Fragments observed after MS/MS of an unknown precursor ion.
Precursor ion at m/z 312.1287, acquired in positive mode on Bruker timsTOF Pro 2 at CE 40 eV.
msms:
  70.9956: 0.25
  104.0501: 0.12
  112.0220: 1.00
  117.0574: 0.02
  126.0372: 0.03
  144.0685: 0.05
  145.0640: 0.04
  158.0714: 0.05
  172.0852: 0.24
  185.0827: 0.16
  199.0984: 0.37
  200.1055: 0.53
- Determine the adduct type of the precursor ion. [M+H]+
- State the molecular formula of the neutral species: C16H17N5S
- Groups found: tertiary amine; benzene ring; thiazole
- 2D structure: c12nnc(-c3ccccc3)n1CCN(Cc1csc(C)n1)C2
